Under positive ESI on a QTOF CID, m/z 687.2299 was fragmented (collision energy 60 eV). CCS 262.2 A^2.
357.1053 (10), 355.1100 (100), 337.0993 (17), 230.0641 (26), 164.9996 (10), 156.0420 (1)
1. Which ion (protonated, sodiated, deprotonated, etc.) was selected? [2M+Na]+
2. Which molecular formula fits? C17H20N2O3S
3. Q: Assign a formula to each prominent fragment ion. 164.9996 C8H5O2S+
4. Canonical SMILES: CCN(CC(=O)Nc1ccc(OC)cc1)C(=O)c1ccc(C)s1
